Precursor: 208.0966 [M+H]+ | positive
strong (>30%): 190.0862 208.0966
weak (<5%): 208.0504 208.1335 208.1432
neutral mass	207.0895
candidate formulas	C9H15F2NS (0.0 ppm), C11H13NO3 (-1.1 ppm), C6H14ClN5O (+3.1 ppm), C5H14N5O2P (+3.9 ppm)
formula	C11H13NO3
neutral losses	H2O (water) to 190.0862
rdbe	6
smiles	O=C(O)c1cc2c([nH]c1=O)CCCCC2
instrument	Orbitrap ID-X
collision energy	NCE 15%
